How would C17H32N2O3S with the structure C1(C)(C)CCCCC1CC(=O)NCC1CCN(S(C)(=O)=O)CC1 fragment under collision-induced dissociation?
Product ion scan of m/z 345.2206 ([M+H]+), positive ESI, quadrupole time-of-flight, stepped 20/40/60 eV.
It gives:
peaks = {69.070: (35, "C5H9+"), 83.086: (12, "C6H11+"), 96.081: (4, "C6H10N+"), 97.089: (6, "C6H11N+"), 98.097: (13, "C6H12N+"), 108.011: (3, "C2H6NO2S+"), 111.117: (34, "C8H15+"), 122.027: (2, "C3H8NO2S+"), 125.133: (12, "C9H17+"), 153.128: (32, "C10H17O+"), 176.074: (99, "C7H14NO2S+"), 178.071: 6, 193.101: (100, "C7H17N2O2S+"), 195.098: 6, 345.221: (91, "C17H33N2O3S+")}
Collision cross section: 183.5
